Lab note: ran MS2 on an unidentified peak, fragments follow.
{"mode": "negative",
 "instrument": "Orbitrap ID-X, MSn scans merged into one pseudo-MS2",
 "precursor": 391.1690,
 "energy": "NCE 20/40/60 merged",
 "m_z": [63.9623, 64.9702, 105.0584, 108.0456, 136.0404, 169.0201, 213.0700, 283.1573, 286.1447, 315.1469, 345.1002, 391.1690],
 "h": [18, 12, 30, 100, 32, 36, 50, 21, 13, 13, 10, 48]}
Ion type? [M-H]-
Monoisotopic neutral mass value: 392.1770
Precursor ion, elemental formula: C20H27N2O4S-
Major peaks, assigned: 283.1573 C18H21NO2-, 213.0700 C9H13N2O2S-, 169.0201 C7H7NO2S-, 105.0584 C7H7N-, 63.9623 O2S-
Peak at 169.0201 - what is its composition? C7H7NO2S-
Neutral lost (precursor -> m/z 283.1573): C2H6NO2S
Elemental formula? C20H28N2O4S
Q: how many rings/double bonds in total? 8
Groups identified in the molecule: amide; ketone; sulfonamide; benzene ring
What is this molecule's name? N-{5-[(dimethylamino)sulfonyl]-2-methylphenyl}-4,7,7-trimethyl-3-oxobicyclo[2.2.1]heptane-1-carboxamide
Resolved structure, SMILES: Cc1ccc(S(=O)(=O)N(C)C)cc1NC(=O)C12CCC(C)(C(=O)C1)C2(C)C
